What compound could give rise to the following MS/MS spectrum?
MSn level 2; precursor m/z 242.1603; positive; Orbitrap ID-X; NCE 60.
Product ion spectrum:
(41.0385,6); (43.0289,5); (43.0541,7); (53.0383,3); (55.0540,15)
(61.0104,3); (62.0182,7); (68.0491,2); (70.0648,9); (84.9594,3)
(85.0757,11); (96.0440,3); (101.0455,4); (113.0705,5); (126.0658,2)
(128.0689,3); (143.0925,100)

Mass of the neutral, [M+H]+ basis: 242.1603 - 1.0073 = 241.1530 Da
With 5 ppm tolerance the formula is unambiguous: C10H19N5O2 (-3.5 ppm, RDBE 4).
Formulas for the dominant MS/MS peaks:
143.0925 C5H11N4O+, loss of C5H9NO
70.0648 C4H8N+, loss of C6H12N4O2
55.0540 C4H7+, loss of C6H13N5O2
43.0541 C3H7+, loss of C7H13N5O2
41.0385 C3H5+, loss of C7H15N5O2
The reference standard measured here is Amicarbazone, C10H19N5O2, CC(C)c1nn(C(=O)NC(C)(C)C)c(=O)n1N.
Class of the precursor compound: Organoheterocyclic compounds > Azoles > Triazoles
